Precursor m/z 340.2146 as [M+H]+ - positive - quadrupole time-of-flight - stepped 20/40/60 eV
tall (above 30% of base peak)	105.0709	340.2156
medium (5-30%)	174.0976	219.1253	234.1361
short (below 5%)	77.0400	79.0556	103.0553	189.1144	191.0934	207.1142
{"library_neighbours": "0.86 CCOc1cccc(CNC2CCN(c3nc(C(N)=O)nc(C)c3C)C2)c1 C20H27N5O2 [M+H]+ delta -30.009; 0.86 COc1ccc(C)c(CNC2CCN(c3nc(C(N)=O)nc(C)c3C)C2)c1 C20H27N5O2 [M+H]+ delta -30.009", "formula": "C19H25N5O", "fragments": "234.1361 C11H16N5O+; 219.1253 C11H15N4O+; 105.0709 C8H9+; 103.0553 C8H7+; 79.0556 C6H7+; 77.0400 C6H5+", "smiles": "Cc1cccc(CNC2CCN(c3nc(C(N)=O)nc(C)c3C)C2)c1"}
